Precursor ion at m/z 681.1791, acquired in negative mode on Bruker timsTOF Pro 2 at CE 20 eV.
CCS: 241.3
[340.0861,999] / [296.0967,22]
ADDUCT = [2M-H]-
NEUTRAL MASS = 341.0933
FORMULA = C15H19NO6S
FRAGMENTS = 340.0861 C15H18NO6S-
SMILES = C(C(=O)O)C1CCCCN1S(=O)(=O)c1cccc2c1OCCO2
